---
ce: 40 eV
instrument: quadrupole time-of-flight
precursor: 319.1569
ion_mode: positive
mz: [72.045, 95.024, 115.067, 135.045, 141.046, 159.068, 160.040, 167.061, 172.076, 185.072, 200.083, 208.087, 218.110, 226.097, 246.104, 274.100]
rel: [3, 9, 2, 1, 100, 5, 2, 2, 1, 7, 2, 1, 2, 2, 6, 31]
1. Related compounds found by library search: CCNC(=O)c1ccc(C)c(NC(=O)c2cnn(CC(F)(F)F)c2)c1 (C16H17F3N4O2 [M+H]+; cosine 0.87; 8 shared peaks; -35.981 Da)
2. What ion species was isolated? [M+H]+
3. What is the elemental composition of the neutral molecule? C16H19FN4O2
4. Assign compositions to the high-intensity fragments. 274.100 C14H13FN3O2+; 246.104 C13H13FN3O+; 141.046 C6H6FN2O+; 95.024 C4H3N2O+; 72.045 C3H6NO+
5. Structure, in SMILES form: Cc1ccc(C(=O)N(C)C)cc1NC(=O)c1cnn(CCF)c1
6. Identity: N-[5-(dimethylcarbamoyl)-2-methylphenyl]-1-(2-fluoroethyl)-1H-pyrazole-4-carboxamide
